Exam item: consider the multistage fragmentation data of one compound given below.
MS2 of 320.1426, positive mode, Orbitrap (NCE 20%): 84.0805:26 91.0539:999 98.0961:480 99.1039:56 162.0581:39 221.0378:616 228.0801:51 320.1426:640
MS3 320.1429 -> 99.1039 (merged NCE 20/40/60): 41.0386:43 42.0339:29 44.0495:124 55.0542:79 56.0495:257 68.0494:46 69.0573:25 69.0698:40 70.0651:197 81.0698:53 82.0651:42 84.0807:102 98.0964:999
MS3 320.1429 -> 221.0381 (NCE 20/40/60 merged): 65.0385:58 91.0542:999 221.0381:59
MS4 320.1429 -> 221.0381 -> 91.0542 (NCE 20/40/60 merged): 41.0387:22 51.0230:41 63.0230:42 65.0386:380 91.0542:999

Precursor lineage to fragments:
C16H22N3O2S+ -(C10H9N2O2S)-> C6H13N+
C16H22N3O2S+ -(C6H13N)-> C10H9N2O2S+ -(C3H2N2O2S)-> C7H7+
1. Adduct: [M+H]+
2. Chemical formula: C16H21N3O2S
3. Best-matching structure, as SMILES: O=S(=O)(c1cnn(Cc2ccccc2)c1)N1CCCC(C)C1
